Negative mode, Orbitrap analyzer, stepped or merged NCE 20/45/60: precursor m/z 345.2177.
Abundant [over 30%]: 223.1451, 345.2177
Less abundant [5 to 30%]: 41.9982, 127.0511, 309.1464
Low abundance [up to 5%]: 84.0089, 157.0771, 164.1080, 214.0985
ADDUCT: [M-H]-
FORMULA: C20H30N2O3
SMILES: O=C(NC1COCC1NC(=O)C1CCC=CCC1)C1CCC=CCC1
